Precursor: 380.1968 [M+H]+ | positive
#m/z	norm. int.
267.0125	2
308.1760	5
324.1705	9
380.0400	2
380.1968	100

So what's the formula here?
C22H25N3O3
Annotated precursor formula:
C22H26N3O3+
Notes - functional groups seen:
ester, aniline nitrogen, benzene ring, pyrimidine
Identify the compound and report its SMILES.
CCCN(c1ccc(OCC)cc1)c1nc(C(=O)OCC)nc2ccccc12
Instrument:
Orbitrap ID-X
CE:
20% (normalized)
